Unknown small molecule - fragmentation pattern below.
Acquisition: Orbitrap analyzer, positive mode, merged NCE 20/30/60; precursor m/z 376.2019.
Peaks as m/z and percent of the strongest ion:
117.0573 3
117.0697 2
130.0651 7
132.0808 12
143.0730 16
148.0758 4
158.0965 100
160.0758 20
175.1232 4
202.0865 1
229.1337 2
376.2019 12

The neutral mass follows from [M+H]+ as 376.2019 - 1.0073 = 375.1946 Da.
At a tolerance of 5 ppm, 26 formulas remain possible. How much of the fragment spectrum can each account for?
C23H25N3O2 -0.1 ppm, 100%
C14H27FN7O2P -0.4 ppm, 100%
C20H26FN3O3 -3.2 ppm, 100%
Coverage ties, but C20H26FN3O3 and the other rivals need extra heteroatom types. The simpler C23H25N3O2 is right (-0.1 ppm; RDBE 13).
Breaking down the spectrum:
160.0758 C10H10NO+, loss of C13H16N2O
158.0965 C11H12N+, loss of C12H14N2O2
143.0730 C10H9N+, loss of C13H17N2O2
132.0808 C9H10N+, loss of C14H16N2O2
130.0651 C9H8N+, loss of C14H18N2O2; indolylmethyl (quinolinium)
Output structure O(C)c1cccc2ccn(CCC(=O)NCCc3cn(C)c4ccccc34)c12, formula C23H25N3O2.
